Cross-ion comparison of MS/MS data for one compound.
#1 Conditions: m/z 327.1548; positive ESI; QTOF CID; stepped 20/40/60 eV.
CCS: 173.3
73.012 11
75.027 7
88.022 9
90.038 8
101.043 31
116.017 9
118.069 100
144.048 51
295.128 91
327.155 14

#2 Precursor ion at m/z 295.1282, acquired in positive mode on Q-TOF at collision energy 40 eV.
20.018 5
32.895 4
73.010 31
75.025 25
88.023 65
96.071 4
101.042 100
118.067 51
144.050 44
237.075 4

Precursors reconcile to 326.1475 from 327.1548 as [M+H]+, 326.1471 from 295.1282 as [M+H-CH3OH]+.
1. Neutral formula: C16H23FN2O2S
2. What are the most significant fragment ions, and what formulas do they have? from the [M+H]+ precursor, 295.128 C15H20FN2OS+; 118.069 C5H12NS+; 101.043 C5H9S+; 88.022 C3H6NS+; 73.012 C3H5S+
3. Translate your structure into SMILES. COC(c1ccccc1F)C(C)NC(=O)N1CCCSCC1
